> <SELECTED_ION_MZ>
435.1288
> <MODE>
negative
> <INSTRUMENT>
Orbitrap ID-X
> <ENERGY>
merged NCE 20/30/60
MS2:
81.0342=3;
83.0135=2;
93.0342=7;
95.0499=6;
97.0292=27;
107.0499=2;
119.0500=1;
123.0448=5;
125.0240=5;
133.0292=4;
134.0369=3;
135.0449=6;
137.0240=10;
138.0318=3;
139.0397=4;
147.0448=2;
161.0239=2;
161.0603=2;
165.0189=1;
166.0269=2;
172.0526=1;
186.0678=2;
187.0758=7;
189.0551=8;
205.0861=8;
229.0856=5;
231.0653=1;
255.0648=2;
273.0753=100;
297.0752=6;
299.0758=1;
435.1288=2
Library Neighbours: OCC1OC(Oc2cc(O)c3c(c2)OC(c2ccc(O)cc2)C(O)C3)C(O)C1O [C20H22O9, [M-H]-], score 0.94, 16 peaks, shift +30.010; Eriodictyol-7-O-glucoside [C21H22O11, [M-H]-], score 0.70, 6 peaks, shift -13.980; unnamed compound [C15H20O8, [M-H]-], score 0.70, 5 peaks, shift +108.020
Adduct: [M-H]-
Neutral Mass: 436.1369
Candidate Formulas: C15H25FN6O4S2 (-0.5 ppm), C15H33O8PS2 (+1.4 ppm), C21H24O10 (-2.0 ppm), C20H22ClF5N2O (+4.6 ppm); 132 CHNOPSFCl formulas within 5 ppm
Formula: C21H24O10
Class: Phenylpropanoids and polyketides > Flavonoids > Flavonoid glycosides
Np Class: Shikimates and Phenylpropanoids / Flavonoids
Groups: phenol; alcohol; glycoside; benzene ring
Smiles: OCC1OC(Oc2cc(O)c3c(c2)OC(c2ccc(O)cc2)C(O)C3)C(O)C(O)C1O
